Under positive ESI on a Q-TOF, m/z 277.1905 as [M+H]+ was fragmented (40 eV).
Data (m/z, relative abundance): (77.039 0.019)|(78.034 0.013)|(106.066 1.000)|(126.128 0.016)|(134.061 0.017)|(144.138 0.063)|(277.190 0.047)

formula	C16H24N2O2
groups	amide, alcohol, pyridine
smiles	O=C(CCc1ccncc1)N1CCCC(CCO)CC1
